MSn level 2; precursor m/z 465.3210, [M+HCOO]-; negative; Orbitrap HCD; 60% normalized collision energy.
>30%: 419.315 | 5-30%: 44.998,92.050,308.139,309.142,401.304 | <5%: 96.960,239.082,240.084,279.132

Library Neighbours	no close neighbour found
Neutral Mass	420.3240
Candidate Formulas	C24H46F2OS (-2.3 ppm), C26H44O4 (-2.8 ppm), C22H40N6O2 (+3.6 ppm), C17H38F2N10 (-5.0 ppm); 11 CHNOPSFCl formulas within 5 ppm
Formula	C26H44O4
Smiles	CCC1C(O)C2C3CCC(C(C)CCC(=O)O)C3(C)CCC2C2(C)CCC(O)CC12
Name	Obeticholic acid
